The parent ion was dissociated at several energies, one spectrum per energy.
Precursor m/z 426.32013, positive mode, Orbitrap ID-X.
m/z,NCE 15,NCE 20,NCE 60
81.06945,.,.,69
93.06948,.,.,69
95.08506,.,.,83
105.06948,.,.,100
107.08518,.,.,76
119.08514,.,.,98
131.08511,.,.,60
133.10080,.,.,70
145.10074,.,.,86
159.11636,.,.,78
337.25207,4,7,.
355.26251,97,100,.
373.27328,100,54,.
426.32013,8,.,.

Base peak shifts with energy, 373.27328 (C24H37O3+) first, then 105.06948 (C8H9+) at the top of the ramp.
ADDUCT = [M+NH4]+
FORMULA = C24H40O5
SMILES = CC(CCC(=O)O)C1CCC2C3C(O)CC4CC(O)CCC4(C)C3CC(O)C12C
NAME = cholic acid
REPORTED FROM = Homo sapiens, Caenorhabditis elegans
